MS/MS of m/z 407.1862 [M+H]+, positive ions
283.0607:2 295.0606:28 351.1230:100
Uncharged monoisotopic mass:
406.1780
Based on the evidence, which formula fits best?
C25H26O5
Precursor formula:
C25H27O5+
Natural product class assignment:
Shikimates and Phenylpropanoids > Isoflavonoids > Isoflavones
Best-matching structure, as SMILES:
CC(C)=CCc1cc(-c2coc3c(CC=C(C)C)c(O)cc(O)c3c2=O)ccc1O
What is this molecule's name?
isolupalbigenin
Organism(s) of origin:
Lupinus luteus, Ulex parviflorus, Ulex airensis, Erythrina vogelii and others
MS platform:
Orbitrap ID-X
CE:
30% (normalized)
